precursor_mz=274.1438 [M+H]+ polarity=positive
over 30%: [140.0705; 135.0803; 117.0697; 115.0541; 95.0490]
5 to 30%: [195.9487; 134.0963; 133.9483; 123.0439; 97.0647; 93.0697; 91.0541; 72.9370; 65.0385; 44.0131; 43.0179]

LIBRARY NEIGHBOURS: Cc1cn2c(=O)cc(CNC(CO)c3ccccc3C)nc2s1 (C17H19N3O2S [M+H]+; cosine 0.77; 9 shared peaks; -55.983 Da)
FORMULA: C16H19NO3
SMILES: Cc1ccc(CC(=O)NC(CO)c2ccccc2C)o1
INSTRUMENT: Orbitrap ID-X, MSn scans merged into one pseudo-MS2
COLLISION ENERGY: NCE 15/20/40/60 merged
